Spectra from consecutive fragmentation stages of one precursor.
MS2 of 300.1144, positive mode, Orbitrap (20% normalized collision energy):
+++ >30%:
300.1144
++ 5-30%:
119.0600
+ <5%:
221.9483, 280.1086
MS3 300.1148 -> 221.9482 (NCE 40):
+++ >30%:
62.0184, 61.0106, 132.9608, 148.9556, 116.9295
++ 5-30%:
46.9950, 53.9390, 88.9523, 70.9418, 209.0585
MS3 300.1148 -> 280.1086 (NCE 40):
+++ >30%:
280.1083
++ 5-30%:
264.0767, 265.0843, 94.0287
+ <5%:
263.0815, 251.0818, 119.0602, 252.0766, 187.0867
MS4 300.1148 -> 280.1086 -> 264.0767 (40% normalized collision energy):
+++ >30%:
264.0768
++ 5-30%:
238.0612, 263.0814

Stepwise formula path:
C16H15FN3O2+ -(FH)-> C16H14N3O2+ -(CH4)-> C15H10N3O2+
{"adduct": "[M+H]+", "formula": "C16H14FN3O2", "smiles": "O=C(c1ccnc(C2CC2)n1)N1CCOc2cccc(F)c21"}
